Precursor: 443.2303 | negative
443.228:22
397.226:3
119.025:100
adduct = [M+HCOO]-
neutral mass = 398.2318
candidate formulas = C22H30N4O3 (+0.8 ppm), C18H35FO8 (+1.3 ppm), C22H30F4N2 (-6.1 ppm), C19H34N4O3S (-7.7 ppm), C10H27F5N10O (+7.9 ppm); 59 CHNOPSFCl formulas within 10 ppm
formula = C22H30N4O3
smiles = CC(=O)N1CCC(CCC(=O)NC2CCC(Oc3ccc(C#N)cn3)CC2)CC1
instrument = Bruker timsTOF Pro 2
collision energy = 20/40/60 eV combined
ccs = 219.2
